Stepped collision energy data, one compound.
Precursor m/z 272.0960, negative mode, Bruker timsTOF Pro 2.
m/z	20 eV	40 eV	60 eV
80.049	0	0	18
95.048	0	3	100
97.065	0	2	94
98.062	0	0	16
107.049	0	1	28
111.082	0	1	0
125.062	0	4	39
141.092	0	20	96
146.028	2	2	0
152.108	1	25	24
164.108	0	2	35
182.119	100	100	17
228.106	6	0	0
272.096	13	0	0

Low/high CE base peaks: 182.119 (C10H16NO2-) / 95.048 (C6H7O-).
ADDUCT: [M-H]-
FRAGMENTS: 182.119 C10H16NO2-, 164.108 C10H14NO-, 152.108 C9H14NO-, 125.062 C7H9O2-, 107.049 C7H7O-, 98.062 C5H8NO-, 97.065 C6H9O-, 95.048 C6H7O-
FORMULA: C12H19NO4S
SMILES: O=C(CC1CCCCO1)NC1(C(=O)O)CCSC1
